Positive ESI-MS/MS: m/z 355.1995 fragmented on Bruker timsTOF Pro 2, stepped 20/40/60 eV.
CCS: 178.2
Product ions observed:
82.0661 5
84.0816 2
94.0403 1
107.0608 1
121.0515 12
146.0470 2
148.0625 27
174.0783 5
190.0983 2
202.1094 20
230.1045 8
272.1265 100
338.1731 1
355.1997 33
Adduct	[M+H]+
Formula	C17H22N8O
Smiles	NC1(c2noc(C3CCN(c4ccc5nncn5n4)CC3)n2)CCCC1
